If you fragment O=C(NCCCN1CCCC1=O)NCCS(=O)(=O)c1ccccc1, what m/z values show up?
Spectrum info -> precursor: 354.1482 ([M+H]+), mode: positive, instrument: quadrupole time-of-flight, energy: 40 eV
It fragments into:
strong (>30%): 98.061 [C5H8NO+] 126.092 [C7H12NO+] 186.059 [C8H12NO2S+]
medium (5-30%): 77.039 [C6H5+] 141.001 [C6H5O2S+] 169.032 [C8H9O2S+] 169.097 [C8H13N2O2+]
weak (<5%): 70.066 [C4H8N+]
CCS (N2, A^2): 180.5
